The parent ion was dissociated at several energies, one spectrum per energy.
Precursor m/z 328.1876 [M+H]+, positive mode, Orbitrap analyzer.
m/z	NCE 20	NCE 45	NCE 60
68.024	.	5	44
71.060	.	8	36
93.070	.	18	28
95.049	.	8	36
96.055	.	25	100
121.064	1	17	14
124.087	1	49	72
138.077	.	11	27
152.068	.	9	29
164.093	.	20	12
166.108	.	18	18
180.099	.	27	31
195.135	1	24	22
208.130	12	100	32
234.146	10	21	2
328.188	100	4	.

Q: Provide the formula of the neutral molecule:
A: C16H21N7O
Q: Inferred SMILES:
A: CCNc1nc(NCC)nc(N(C#N)CCOc2ccccc2)n1
